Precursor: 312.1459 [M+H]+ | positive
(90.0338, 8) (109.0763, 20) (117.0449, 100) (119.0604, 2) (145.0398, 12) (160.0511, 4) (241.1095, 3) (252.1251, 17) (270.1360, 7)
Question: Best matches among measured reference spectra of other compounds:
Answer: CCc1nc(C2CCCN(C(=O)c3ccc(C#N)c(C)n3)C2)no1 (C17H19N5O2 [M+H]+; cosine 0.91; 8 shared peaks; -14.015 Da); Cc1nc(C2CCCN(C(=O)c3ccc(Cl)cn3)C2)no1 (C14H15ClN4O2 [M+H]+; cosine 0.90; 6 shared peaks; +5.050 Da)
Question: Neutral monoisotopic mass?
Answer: 311.1382
Question: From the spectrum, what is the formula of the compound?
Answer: C16H17N5O2
Question: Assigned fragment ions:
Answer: 270.1360 C14H16N5O+; 252.1251 C14H14N5+; 241.1095 C13H13N4O+; 160.0511 C8H6N3O+; 145.0398 C8H5N2O+; 117.0449 C7H5N2+; 109.0763 C6H9N2+; 90.0338 C6H4N+
Question: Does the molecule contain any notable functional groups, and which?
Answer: amide, nitrile, pyridine, piperidine
Question: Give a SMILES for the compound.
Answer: Cc1nc(C2CCCN(C(=O)c3ccc(C#N)c(C)n3)C2)no1
Question: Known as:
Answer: 2-methyl-6-[3-(5-methyl-1,2,4-oxadiazol-3-yl)piperidine-1-carbonyl]pyridine-3-carbonitrile
Question: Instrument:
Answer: Bruker timsTOF Pro 2
Question: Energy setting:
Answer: 40 eV
Question: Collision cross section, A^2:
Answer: 172.7
